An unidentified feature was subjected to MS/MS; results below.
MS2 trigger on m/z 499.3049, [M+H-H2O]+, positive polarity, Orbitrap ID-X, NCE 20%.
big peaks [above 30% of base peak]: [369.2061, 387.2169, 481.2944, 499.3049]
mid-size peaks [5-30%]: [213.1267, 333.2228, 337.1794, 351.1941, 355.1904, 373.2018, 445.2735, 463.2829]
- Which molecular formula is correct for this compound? C30H44O7
- Structure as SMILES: CC(CC(=O)CC(C)C1CC(=O)C2(C)C3=C(C(=O)CC12C)C1(C)CCC(O)C(C)(C)C1CC3O)C(=O)O
- Compound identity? Ganoderic acid B
- Source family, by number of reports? Ganodermataceae
